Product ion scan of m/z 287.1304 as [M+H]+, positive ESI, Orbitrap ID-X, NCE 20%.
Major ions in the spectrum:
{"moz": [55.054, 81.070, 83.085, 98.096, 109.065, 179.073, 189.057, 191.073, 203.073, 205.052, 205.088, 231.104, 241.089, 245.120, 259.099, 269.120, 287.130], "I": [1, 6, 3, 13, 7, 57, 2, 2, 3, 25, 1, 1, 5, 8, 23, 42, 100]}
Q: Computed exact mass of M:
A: 286.1230
Q: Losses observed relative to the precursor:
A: H2O (water) to 269.120, C2H4 (ethylene) to 259.099
Q: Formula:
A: C15H15FN4O
Q: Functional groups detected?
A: amide; pyridine; pyrazole; aryl fluoride
Q: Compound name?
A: N-[1-(3-fluoropyridin-2-yl)-1H-pyrazol-3-yl]spiro[2.3]hexane-1-carboxamide
Q: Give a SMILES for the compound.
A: O=C(Nc1ccn(-c2ncccc2F)n1)C1CC12CCC2
